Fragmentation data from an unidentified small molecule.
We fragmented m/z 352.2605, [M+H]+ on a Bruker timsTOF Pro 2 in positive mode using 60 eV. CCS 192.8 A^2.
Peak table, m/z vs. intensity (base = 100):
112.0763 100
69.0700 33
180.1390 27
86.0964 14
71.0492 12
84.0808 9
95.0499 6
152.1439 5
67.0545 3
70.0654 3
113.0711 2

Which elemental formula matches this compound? C19H33N3O3. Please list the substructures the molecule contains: amide; urea; piperidine. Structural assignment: CC(C)OC1(C)CC1NC(=O)NC1CCC(C(=O)N2CCCCC2)C1.
